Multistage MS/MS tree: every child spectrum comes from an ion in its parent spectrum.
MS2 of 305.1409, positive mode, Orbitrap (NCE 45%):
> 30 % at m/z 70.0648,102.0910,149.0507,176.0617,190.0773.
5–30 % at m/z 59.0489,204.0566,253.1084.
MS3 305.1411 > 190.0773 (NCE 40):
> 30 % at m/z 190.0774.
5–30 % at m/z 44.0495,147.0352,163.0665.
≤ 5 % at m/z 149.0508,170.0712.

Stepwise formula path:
C15H18FN4O2+ -(C5H9NO2)-> C10H9FN3+
1. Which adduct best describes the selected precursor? [M+H]+
2. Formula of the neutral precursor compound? C15H17FN4O2
3. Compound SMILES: COCCN1CCN(c2ncnc3cccc(F)c23)CC1=O
